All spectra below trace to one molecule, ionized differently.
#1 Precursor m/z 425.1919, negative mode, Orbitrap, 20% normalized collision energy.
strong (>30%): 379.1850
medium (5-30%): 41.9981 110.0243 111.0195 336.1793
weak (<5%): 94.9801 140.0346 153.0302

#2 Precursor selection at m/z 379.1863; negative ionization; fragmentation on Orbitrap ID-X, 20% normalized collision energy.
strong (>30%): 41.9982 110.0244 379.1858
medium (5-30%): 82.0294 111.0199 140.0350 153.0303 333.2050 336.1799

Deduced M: 380.1937 from 425.1919 as [M+HCOO]-, 380.1936 from 379.1863 as [M-H]-.
FORMULA	C19H28N2O6
FRAGMENTS	from the [M-H]- precursor, 336.1799 C18H26NO5-; 140.0350 C6H6NO3-; 111.0199 C4H3N2O2-; 110.0244 C5H4NO2-; 41.9982 CNO-
CLASS	Pyrimidine nucleosides
SMILES	CC(C)=CCCC(C)=CCOCC1OC(n2ccc(=O)[nH]c2=O)C(O)C1O
NAME	Simamycin
